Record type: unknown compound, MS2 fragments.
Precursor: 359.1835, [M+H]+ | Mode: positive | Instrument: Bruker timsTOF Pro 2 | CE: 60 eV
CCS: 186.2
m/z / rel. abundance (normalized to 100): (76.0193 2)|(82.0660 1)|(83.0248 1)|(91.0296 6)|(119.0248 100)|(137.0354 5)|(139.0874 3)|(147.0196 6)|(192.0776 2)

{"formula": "C17H22N6O3", "smiles": "c1c(NC(=O)N2CCCC(c3nc(C)no3)C2)ccnc1C(=O)N(C)C"}
